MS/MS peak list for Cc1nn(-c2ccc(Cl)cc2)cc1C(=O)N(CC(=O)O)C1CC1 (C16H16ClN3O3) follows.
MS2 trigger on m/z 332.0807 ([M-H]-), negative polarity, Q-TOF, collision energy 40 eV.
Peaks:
mz,intensity,formula
273.0309,8,
272.0577,5,C14H11ClN3O-
247.0638,46,
233.0487,5,C12H10ClN2O-
217.0174,7,C11H6ClN2O-
205.0166,9,C10H6ClN2O-
191.0390,23,C10H8ClN2-
190.0424,100,
178.0058,23,
150.0112,21,
147.0563,7,C8H7N2O-
126.0118,8,
Collision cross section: 180.9
